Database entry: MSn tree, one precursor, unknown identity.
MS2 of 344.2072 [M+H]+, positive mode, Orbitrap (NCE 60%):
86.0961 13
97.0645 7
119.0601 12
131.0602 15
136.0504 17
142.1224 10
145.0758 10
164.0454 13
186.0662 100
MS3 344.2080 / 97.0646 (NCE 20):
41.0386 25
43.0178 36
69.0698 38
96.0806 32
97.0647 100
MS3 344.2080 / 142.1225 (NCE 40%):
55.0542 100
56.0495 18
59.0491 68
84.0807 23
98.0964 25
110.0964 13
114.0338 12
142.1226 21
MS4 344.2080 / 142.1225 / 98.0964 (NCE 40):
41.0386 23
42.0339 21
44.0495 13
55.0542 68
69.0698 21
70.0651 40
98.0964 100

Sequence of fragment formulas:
C18H26N5O2+, minus C12H17N5O gives C6H9O+
C18H26N5O2+, minus C10H10N4O gives C8H16NO+, minus C2H4O gives C6H12N+
Neutral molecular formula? C18H25N5O2. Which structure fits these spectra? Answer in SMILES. c1ccc(-n2ncc(C(=O)NC3CCN(CCOC)CC3)c2N)cc1.
